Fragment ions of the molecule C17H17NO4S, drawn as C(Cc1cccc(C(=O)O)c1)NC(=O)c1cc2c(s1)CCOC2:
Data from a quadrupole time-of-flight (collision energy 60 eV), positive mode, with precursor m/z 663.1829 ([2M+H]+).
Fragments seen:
123.0260:7 131.0492:18 139.0215:17 206.0633:6 255.0473:6 284.0749:35 296.0746:100 314.0850:70
